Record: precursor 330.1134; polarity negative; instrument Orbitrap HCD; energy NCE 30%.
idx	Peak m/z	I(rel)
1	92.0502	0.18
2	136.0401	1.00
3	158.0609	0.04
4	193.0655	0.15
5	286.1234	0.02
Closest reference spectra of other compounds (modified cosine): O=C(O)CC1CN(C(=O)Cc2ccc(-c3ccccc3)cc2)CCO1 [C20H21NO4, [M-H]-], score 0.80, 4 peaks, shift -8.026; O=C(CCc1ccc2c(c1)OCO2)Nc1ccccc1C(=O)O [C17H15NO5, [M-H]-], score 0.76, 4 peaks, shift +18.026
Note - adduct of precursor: [M-H]-
Formula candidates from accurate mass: C21H17NO3 (-0.5 ppm), C11H15F2N7O3 (+0.7 ppm), C15H18N5O2P (+2.6 ppm), C12H23ClFNO6 (+2.7 ppm), C9H20F2N5O4P (-4.3 ppm); 32 CHNOPSFCl formulas within 5 ppm
Formula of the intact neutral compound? C21H17NO3
Peak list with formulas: 193.0655 C14H9O-, 136.0401 C7H6NO2-, 92.0502 C6H6N-
Which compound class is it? Benzoic acids and derivatives
What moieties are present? carboxylic acid; amide; benzene ring
Output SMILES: CC(=CC(=O)Nc1ccccc1C(=O)O)c1ccc2ccccc2c1
